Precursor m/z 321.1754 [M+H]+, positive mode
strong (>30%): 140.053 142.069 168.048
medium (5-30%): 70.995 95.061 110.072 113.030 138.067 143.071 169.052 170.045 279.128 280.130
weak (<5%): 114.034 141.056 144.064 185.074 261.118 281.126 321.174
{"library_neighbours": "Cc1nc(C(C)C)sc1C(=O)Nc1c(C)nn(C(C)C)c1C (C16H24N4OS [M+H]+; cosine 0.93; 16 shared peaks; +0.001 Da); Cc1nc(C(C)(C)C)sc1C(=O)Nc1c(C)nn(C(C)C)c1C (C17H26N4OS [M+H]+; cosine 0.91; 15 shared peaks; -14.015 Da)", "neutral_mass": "320.1671", "formula": "C16H24N4OS", "precursor_ion": "C16H25N4OS+", "smiles": "CCCc1nc(C)c(C(=O)Nc2c(C)nn(C(C)C)c2C)s1", "instrument": "Bruker timsTOF Pro 2", "collision_energy": "40 eV", "ccs": "188.3"}
